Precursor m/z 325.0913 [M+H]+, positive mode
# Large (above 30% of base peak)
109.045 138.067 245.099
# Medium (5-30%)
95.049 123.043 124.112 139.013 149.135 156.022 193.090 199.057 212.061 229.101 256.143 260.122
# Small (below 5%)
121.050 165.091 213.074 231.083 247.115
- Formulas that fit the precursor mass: C10H21N4O2PS2 (-1.0 ppm), C16H17FO4S (+2.7 ppm), C17H18F2S2 (+6.9 ppm), C9H14F2N6O3S (+7.4 ppm); 77 CHNOPSFCl formulas within 10 ppm
- Provide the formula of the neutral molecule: C16H17FO4S
- Assign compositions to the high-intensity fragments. 138.067 C8H10O2+, 109.045 C7H6F+
- Rings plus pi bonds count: 8
- Best-matching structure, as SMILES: Cc1cc(OC)c(OC)cc1S(=O)(=O)Cc1ccccc1F
- Which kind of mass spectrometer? Bruker timsTOF Pro 2
- Which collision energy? 40 eV
- CCS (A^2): 181.9
